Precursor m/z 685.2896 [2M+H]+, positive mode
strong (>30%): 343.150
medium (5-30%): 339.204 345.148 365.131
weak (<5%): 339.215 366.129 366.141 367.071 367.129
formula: C16H23FN2O3S
instrument: Bruker timsTOF Pro 2
collision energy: 20 eV
ccs: 248.2
